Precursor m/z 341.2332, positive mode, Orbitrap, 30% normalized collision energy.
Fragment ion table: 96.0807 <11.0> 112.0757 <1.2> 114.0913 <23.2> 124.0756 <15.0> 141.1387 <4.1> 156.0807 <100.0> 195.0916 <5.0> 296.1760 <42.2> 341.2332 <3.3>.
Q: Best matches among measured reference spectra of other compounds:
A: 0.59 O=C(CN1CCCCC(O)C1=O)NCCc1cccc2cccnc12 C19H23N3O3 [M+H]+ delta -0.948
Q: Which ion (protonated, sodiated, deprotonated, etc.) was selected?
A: [M+H]+
Q: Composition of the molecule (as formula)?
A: C20H28N4O
Q: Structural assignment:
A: CN(C)C1CCCN(CC(=O)NCCc2cccc3cccnc23)C1
